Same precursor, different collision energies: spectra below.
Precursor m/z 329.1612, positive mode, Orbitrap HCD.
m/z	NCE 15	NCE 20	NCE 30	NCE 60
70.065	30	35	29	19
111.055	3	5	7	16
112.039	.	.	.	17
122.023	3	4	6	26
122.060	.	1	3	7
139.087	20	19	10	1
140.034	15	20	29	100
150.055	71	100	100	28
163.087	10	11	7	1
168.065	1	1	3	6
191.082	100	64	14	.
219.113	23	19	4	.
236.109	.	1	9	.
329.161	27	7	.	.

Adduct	[M+H]+
Fragments	219.113 C12H15N2O2+, 191.082 C10H11N2O2+, 163.087 C9H11N2O+, 150.055 C8H8NO2+, 139.087 C7H11N2O+, 122.023 C6H4NO2+, 112.039 C5H6NO2+, 111.055 C5H7N2O+
Formula	C17H20N4O3
Smiles	CCOc1ncccc1C(=O)N1CCC(Oc2ccc(C)nn2)C1
